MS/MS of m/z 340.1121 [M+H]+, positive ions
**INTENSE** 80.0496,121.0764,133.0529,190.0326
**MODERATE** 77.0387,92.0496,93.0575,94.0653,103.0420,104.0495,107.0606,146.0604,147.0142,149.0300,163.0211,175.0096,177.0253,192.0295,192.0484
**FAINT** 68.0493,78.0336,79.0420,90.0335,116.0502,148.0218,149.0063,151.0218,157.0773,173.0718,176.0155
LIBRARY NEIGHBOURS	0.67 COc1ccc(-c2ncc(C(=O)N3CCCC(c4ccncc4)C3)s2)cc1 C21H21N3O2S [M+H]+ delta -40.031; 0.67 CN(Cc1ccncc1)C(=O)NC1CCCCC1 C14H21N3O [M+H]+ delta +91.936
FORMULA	C18H17N3O2S
SMILES	O(C)c1ccc(-c2ncc(C(=O)N(C)Cc3ccncc3)s2)cc1
INSTRUMENT	Bruker timsTOF Pro 2
COLLISION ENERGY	60 eV
CCS	191.9
